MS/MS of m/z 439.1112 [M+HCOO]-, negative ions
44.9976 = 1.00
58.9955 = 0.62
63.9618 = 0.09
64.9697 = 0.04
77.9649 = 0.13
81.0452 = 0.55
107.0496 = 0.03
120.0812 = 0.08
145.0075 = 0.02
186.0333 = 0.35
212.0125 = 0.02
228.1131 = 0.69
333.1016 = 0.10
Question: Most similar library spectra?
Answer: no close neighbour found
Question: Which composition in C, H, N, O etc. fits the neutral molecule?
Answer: C17H22N4O3S2
Question: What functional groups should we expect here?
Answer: amide, sulfonamide, thioether, benzene ring, pyrazole
Question: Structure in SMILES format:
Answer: Cc1cc(C)cc(NC(=O)c2cn(C)nc2S(=O)(=O)N2CCSCC2)c1
Question: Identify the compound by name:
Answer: N-(3,5-DIMETHYLPHENYL)-1-METHYL-3-(THIOMORPHOLINE-4-SULFONYL)-1H-PYRAZOLE-4-CARBOXAMIDE
Question: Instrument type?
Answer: Orbitrap ID-X
Question: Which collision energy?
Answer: NCE 60%
